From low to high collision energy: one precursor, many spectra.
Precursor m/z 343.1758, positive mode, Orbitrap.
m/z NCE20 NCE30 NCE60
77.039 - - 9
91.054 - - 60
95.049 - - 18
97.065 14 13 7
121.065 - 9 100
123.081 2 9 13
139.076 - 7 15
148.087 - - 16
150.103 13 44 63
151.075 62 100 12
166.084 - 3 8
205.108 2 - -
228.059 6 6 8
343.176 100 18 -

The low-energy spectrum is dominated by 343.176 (C18H23N4O3+), the high-energy spectrum by 121.065 (C8H9O+).
Which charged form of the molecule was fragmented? [M+H]+
Base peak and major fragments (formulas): 151.075 C9H11O2+, 150.103 C8H12N3+, 148.087 C8H10N3+, 139.076 C8H11O2+, 123.081 C8H11O+, 121.065 C8H9O+, 97.065 C6H9O+, 95.049 C6H7O+
Give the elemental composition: C18H22N4O3
Suggested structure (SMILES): COc1ccc(OC)c(CNC(=O)c2ccnc(N3CCCC3)n2)c1
Molecule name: N-[(2,5-dimethoxyphenyl)methyl]-2-(pyrrolidin-1-yl)pyrimidine-4-carboxamide
